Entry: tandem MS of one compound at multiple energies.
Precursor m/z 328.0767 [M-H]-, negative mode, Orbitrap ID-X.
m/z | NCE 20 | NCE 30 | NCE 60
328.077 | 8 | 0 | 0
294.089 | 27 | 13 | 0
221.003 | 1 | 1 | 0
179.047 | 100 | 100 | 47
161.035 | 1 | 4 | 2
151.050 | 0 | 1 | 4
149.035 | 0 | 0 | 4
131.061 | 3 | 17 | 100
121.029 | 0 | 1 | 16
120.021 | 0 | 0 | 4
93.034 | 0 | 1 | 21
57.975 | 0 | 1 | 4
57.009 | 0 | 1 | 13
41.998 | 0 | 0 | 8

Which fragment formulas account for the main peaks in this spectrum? 179.047 C8H7N2O3-, 121.029 C7H5O2-, 93.034 C6H5O-, 57.009 CHN2O-. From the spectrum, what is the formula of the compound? C16H15N3O3S. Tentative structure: Cc1cccc(NC(=S)NNC(=O)c2ccc3c(c2)OCO3)c1.
